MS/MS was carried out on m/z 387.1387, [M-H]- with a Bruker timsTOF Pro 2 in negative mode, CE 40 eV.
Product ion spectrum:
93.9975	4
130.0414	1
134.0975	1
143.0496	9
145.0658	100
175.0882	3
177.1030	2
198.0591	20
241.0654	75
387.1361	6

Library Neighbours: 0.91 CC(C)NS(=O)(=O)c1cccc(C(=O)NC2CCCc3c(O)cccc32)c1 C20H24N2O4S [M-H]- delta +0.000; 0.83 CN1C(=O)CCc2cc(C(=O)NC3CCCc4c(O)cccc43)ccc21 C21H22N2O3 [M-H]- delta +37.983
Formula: C20H24N2O4S
Smiles: CNS(=O)(=O)c1cc(C(=O)NC2CCCc3c(O)cccc32)cc(C)c1C
